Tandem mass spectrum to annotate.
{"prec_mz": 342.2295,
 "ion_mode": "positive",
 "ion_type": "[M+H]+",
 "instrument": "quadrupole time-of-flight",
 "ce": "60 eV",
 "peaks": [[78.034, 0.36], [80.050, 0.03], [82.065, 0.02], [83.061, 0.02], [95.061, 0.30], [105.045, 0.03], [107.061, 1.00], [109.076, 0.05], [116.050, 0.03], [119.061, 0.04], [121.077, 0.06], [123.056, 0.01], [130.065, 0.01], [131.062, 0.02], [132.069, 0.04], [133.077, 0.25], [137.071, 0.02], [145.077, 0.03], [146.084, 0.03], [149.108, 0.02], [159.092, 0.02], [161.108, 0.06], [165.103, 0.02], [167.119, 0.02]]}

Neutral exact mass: 341.2216. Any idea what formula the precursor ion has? C19H28N5O+. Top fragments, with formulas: 161.108 C10H13N2+, 133.077 C8H9N2+, 132.069 C8H8N2+, 121.077 C7H9N2+, 109.076 C6H9N2+, 107.061 C6H7N2+, 95.061 C5H7N2+, 78.034 C5H4N+. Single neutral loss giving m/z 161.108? C9H15N3O. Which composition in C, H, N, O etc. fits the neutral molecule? C19H27N5O. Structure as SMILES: Cn1cc(C2OCCCC2NC2CCN(c3ccccn3)CC2)cn1.
